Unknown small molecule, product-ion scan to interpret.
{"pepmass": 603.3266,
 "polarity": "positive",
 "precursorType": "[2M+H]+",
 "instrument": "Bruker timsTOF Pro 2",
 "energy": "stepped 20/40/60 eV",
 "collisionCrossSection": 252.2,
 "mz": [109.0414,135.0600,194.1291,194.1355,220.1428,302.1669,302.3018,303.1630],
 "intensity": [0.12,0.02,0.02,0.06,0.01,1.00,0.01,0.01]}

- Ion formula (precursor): C34H41F2N6O2+
- What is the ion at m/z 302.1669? C17H21FN3O+
- what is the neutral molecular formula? C17H20FN3O
- What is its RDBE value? 9
- Elucidated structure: Cc1[nH]ncc1C(=O)N1CCC(Cc2ccc(F)cc2)CC1
